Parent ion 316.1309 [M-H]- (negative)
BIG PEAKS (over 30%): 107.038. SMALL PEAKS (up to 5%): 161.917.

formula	C16H19N3O4
precursor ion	C16H18N3O4-
fragments	107.038 C6H5NO-
smiles	COc1cc(NC(=O)Cc2ccn(C(C)C)n2)ccc1C(=O)O
instrument	Bruker timsTOF Pro 2
collision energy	40 eV
ccs	205.9
